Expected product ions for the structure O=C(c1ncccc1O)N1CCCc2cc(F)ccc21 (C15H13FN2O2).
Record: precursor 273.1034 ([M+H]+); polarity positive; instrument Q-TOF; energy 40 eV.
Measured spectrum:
strong (>30%): 94.029 124.056 152.088
medium (5-30%): 112.040 122.024
weak (<5%): 66.035 150.072
